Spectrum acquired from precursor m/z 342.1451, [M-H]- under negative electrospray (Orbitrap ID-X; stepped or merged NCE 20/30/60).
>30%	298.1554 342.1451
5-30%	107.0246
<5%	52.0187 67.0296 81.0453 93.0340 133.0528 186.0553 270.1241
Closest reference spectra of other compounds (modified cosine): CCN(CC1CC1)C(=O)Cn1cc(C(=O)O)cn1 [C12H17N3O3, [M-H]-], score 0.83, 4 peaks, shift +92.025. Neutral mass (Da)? 343.1532. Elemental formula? C18H21N3O4. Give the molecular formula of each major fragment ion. 298.1554 C17H20N3O2-, 270.1241 C15H16N3O2-, 107.0246 C5H3N2O-. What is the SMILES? CCOc1ccc(C2CCCN2C(=O)Cn2ccc(C(=O)O)n2)cc1.
